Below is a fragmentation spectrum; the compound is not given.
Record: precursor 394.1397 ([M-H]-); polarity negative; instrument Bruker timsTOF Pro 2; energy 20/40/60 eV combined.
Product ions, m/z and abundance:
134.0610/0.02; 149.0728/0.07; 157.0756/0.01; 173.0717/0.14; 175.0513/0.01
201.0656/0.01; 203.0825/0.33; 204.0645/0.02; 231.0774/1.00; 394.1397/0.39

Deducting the [M-H]- adduct from the precursor gives 394.1397 + 1.0073 = 395.1470 Da.
129 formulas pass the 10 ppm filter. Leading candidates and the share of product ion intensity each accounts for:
C15H22N7O4P -0.3 ppm, 100%
C16H22ClN7O3 -0.7 ppm, 100%
C14H18FN9O4 +1.0 ppm, 100%
C11H19F2N9O5 -1.9 ppm, 100%
C21H21N3O5 -2.9 ppm, 100%
Parsimony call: C21H21N3O5 (-2.9 ppm, RDBE 13) beats C15H22N7O4P, which covers the fragments equally but needs more heteroatom kinds.
Assigned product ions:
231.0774 C12H11N2O3-, loss of C9H9NO2
203.0825 C11H11N2O2-, loss of C10H9NO3
173.0717 C10H9N2O-, loss of C11H11NO4
149.0728 C8H9N2O-, loss of C13H11NO4
Candidate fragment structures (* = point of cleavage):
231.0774 *C(=O)CC(*)C(=O)Nc1cnc2c(c1)COCC2
149.0728 *Nc1cnc2c(c1)COCC2
Assigned: 1-(2,3-dihydro-1,4-benzodioxin-6-yl)-5-oxo-N-{5H,7H,8H-pyrano[4,3-b]pyridin-3-yl}pyrrolidine-3-carboxamide / C21H21N3O5 / O=C(Nc1cnc2c(c1)COCC2)C1CC(=O)N(c2ccc3c(c2)OCCO3)C1
Similar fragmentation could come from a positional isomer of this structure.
